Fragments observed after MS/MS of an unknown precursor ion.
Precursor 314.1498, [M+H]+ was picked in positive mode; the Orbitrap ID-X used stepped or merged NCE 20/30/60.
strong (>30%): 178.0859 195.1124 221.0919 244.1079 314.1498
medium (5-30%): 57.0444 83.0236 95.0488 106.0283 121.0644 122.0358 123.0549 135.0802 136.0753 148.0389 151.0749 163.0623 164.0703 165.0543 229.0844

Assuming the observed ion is [M+H]+, M is 314.1498 - 1.0073 = 313.1425 Da.
The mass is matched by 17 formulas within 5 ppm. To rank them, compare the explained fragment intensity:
C17H19N3O3 -0.4 ppm, 100%
C10H19N9OS -2.6 ppm, 89%
C8H21FN7O3P -0.7 ppm, 87%
C11H20N7O2P +2.9 ppm, 80%
In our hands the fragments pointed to C17H19N3O3: -0.4 ppm, RDBE 10.
Assign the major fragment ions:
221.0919 C11H13N2O3+, loss of C6H7N
195.1124 C10H15N2O2+, loss of C7H5NO
178.0859 C10H12NO2+, loss of C7H8N2O
164.0703 C9H10NO2+, loss of C8H10N2O
163.0623 C9H9NO2+, loss of C8H11N2O
121.0644 C8H9O+, loss of C9H11N3O2
95.0488 C6H7O+, loss of C11H13N3O2
83.0236 C3H3N2O+, loss of C14H17NO2
57.0444 C2H5N2+, loss of C15H15NO3
These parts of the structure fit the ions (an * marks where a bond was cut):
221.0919 *C(=O)NN=C(C)c1ccc(OC)cc1OC
195.1124 *NN=C(C)c1ccc(OC)cc1OC
178.0859 *N=C(C)c1ccc(OC)cc1OC
83.0236 *C(=O)NN=C(*)C
Solution: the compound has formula C17H19N3O3 and SMILES COc1ccc(C(C)=NNC(=O)Nc2ccccc2)c(OC)c1.
